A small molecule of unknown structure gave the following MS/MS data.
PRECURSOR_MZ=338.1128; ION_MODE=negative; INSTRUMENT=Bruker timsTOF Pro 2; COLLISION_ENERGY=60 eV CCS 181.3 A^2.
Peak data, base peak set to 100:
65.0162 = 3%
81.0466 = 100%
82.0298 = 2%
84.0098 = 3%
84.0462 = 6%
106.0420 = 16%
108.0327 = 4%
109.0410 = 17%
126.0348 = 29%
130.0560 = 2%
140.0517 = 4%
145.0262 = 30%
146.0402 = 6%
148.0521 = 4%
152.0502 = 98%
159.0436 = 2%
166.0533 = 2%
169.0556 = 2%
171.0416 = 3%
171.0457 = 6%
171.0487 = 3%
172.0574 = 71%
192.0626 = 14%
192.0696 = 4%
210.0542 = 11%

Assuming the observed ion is [M-H]-, M is 338.1128 + 1.0073 = 339.1201 Da.
For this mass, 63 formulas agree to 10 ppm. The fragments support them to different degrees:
C11H14FN9O3 -0.8 ppm, 100%
C16H16F3N3O2 +1.8 ppm, 100%
C12H18N7O3P -2.4 ppm, 98%
C14H21N5OS2 +3.9 ppm, 98%
C16H19F2N3OS -4.8 ppm, 99%
C16H16F3N3O2 and C11H14FN9O3 tie on the fragments. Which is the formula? C16H16F3N3O2 (+1.8 ppm, RDBE 9).
Which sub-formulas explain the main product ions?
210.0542 C11H7F3N-, loss of C5H8N2O2
192.0626 C11H8F2N-, loss of C5H7FN2O2
145.0262 C7H4F3-, loss of C9H11N3O2
109.0410 C5H5N2O-, loss of C11H10F3NO
84.0462 C4H6NO-, loss of C12H9F3N2O
Explained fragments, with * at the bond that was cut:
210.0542 *C1CC(c2cccc(C(F)(F)F)c2)N(*)C1
145.0262 *c1cccc(C(F)(F)F)c1
109.0410 *C(=O)c1cn[nH]c1C
84.0462 *C1CC(O)CN1*
Record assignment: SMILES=[nH]1ncc(C(=O)N2CC(O)CC2c2cccc(C(F)(F)F)c2)c1C; formula=C16H16F3N3O2
